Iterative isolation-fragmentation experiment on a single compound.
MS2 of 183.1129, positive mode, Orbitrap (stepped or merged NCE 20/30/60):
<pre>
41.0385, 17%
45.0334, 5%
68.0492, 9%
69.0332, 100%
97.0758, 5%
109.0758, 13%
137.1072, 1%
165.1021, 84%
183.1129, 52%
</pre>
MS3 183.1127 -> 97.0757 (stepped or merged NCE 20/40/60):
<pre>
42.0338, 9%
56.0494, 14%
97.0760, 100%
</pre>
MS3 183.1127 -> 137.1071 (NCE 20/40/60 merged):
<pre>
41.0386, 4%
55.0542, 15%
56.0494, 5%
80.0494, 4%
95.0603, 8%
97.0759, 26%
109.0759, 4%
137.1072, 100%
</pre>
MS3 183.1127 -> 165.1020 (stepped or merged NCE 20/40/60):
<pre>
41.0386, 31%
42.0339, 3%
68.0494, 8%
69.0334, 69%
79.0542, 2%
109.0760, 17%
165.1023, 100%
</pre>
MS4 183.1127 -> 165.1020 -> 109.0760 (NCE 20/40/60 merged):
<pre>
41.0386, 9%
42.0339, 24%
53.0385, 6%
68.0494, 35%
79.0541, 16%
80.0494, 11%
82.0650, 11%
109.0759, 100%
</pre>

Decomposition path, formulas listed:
C9H15N2O2+ -(C4H6O2)-> C5H9N2+
C9H15N2O2+ -(CH2O2)-> C8H13N2+
C9H15N2O2+ -(H2O)-> C9H13N2O+ -(C3H4O)-> C6H9N2+
Question: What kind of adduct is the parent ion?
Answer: [M+H]+
Question: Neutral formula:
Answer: C9H14N2O2
Question: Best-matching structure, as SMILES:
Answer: C(=O)(O)C(C)Cn1nc(C)cc1C
